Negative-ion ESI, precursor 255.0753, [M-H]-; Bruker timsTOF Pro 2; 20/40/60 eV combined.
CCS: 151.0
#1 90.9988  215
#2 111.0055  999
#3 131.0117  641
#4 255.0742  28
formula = C12H11F3N2O
rdbe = 7
smiles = CCC(CC#N)NC(=O)c1cc(F)c(F)cc1F
